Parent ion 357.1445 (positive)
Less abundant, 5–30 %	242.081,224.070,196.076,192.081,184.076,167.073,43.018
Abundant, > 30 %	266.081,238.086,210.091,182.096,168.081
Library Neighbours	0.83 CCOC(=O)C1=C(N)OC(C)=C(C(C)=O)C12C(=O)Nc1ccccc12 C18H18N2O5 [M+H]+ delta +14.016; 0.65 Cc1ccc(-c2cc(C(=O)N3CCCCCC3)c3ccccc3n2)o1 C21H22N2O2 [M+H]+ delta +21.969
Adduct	[M+H]+
Neutral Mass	356.1372
Formula	C19H20N2O5
Fragments	266.081 C16H12NO3+, 238.086 C15H12NO2+, 210.091 C14H12NO+, 182.096 C13H12N+, 168.081 C12H10N+
Smiles	C1(C)=C(C(C)=O)C2(C(=O)N(C)c3ccccc32)C(C(=O)OCC)=C(N)O1
Instrument	Orbitrap ID-X
Collision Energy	NCE 60%
